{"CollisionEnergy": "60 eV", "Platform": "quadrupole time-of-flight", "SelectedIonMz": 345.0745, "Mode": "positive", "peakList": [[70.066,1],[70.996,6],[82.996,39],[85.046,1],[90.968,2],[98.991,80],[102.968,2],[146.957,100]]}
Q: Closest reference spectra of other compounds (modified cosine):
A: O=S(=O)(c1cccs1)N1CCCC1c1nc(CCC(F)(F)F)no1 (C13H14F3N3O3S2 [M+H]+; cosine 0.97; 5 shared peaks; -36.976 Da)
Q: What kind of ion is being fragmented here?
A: [M+H]+
Q: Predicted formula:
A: C14H17FN2O3S2
Q: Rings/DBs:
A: 7
Q: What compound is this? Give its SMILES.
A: O=C(C1CCCN1S(=O)(=O)c1cccs1)N1CCC=C(F)C1
Q: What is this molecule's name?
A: 5-fluoro-1-[1-(thiophene-2-sulfonyl)pyrrolidine-2-carbonyl]-1,2,3,6-tetrahydropyridine
